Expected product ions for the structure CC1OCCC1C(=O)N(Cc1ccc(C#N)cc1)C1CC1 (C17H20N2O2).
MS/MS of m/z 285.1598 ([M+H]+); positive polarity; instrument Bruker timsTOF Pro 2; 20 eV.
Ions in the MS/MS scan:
tall:
116.049 / 173.108 / 285.160
medium:
69.033 / 113.060 / 267.150
short:
85.064 / 199.087 / 199.123
Ion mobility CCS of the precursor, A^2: 169.7
